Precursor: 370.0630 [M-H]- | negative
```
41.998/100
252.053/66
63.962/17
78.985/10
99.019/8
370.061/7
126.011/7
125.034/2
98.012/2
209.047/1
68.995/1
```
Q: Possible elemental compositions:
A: C12H20F2N3O2PS2 (0.0 ppm), C15H18ClN3O4S (-1.0 ppm), C16H19ClFN3S2 (+2.6 ppm), C12H19ClFN3O5S (-4.1 ppm); 75 CHNOPSFCl formulas within 5 ppm
Q: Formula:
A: C15H18ClN3O4S
Q: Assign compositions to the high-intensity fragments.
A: 126.011 C6H5ClN-; 99.019 C3H3N2O2-; 41.998 CNO-
Q: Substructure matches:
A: amide, sulfone, urea, benzene ring, aryl chloride
Q: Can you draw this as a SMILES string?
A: O=C(CN1CCN(c2cccc(Cl)c2)C1=O)NC1CCS(=O)(=O)C1
Q: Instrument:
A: Orbitrap ID-X, MSn scans merged into one pseudo-MS2
Q: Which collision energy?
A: NCE 20/30/40/60 merged
